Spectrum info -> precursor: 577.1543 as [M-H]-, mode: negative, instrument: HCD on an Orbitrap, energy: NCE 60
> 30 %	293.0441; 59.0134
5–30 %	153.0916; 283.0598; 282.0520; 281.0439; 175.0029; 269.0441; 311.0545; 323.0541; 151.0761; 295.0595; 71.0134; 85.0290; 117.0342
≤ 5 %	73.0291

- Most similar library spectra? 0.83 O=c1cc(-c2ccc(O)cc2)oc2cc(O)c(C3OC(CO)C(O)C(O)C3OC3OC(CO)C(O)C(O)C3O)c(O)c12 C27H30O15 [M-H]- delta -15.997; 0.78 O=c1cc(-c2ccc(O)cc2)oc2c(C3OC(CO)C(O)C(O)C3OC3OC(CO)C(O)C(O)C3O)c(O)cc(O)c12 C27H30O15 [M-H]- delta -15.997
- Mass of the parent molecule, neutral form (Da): 578.1636
- Formula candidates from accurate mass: C22H31ClN4O12 (-1.9 ppm), C27H30O14 (-3.4 ppm), C20H23F5N10O3S (+3.5 ppm), C18H34F3O15P (+4.9 ppm); 395 CHNOPSFCl formulas within 5 ppm
- Composition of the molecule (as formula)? C27H30O14
- Key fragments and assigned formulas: 311.0545 C17H11O6-; 293.0441 C17H9O5-; 283.0598 C16H11O5-; 282.0520 C16H10O5-; 281.0439 C16H9O5-; 269.0441 C15H9O5-; 175.0029 C9H3O4-; 59.0134 C2H3O2-
- Class-specific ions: 59.0134 = acetate or sugar cross-ring ion
- Likely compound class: Flavonoids / Flavonoid glycosides
- Biosynthetic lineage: Shikimates and Phenylpropanoids; Flavonoids
- Functional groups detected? phenol, alcohol, glycoside, benzene ring
- Any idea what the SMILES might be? CC1OC(OC2C(c3c(O)cc4oc(-c5ccc(O)cc5)cc(=O)c4c3O)OC(CO)C(O)C2O)C(O)C(O)C1O
- What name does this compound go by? isovitexin 2''-O-rhamnoside
- In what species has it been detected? Tripterospermum japonicum, Tripterospermum chinense, Crataegus pinnatifida, among others
